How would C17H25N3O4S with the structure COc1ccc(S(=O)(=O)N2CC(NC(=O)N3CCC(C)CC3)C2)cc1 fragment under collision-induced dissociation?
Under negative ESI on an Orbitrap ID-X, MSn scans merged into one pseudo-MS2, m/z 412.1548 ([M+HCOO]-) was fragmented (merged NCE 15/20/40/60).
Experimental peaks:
strong (>30%): 44.9977 171.0120
medium (5-30%): 63.9624 92.0267 147.0674 167.1190 212.0388 366.1487
weak (<5%): 106.0425 108.0218 155.9886
